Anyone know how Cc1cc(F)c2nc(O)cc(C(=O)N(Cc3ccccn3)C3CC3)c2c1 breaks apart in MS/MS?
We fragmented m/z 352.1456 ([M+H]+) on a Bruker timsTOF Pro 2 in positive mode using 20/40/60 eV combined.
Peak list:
pico m/z 128.050, int. 90; pico m/z 148.056, int. 1000; pico m/z 176.051, int. 196; pico m/z 204.046, int. 210; pico m/z 324.152, int. 86; pico m/z 334.136, int. 164; pico m/z 352.147, int. 428
CCS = 185.9
